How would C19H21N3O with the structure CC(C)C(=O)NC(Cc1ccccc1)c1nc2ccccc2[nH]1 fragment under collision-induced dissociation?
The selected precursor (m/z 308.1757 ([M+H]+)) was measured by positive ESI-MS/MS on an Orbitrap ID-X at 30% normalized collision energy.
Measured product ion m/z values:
98.060:7[C5H8NO+]  119.060:3[C7H7N2+]  221.107:100[C15H13N2+]  238.134:12[C15H16N3+]  308.176:14[C19H22N3O+]
